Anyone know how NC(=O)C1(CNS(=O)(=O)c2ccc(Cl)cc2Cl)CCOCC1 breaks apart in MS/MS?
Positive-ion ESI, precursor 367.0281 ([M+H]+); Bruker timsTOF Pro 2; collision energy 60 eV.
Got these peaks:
67.042|0.03[C4H5N+] 77.040|0.02[C6H5+] 82.066|0.19[C5H8N+] 97.066|0.10[C6H9O+] 108.984|0.24[C6H2Cl+] 126.995|0.02 132.961|0.18 144.961|1.00[C6H3Cl2+] 160.956|0.42 162.972|0.03 172.967|0.30 192.929|0.03[C6H3Cl2OS+] 208.923|0.08[C6H3Cl2O2S+]
